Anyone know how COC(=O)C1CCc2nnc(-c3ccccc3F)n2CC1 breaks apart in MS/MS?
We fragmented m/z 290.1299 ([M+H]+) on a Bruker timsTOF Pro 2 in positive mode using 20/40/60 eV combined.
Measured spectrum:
idx;m/z;Abundance;annotation
1;290.1317;100;C15H17FN3O2+
2;230.1099;37;C13H13FN3+
3;122.0408;14;
4;176.0628;7;C9H7FN3+
5;214.0786;5;C12H9FN3+
6;190.0785;4;C10H9FN3+
7;258.1048;4;C14H13FN3O+
8;202.0781;3;C11H9FN3+
9;102.0346;3;
10;92.0499;2;
